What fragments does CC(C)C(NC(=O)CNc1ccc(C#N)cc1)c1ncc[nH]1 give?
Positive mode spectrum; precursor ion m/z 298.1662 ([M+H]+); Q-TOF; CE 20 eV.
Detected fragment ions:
strong (>30%): 123.092 298.167
medium (5-30%): 131.061 140.119
weak (<5%): 176.082 180.114
CCS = 177.1
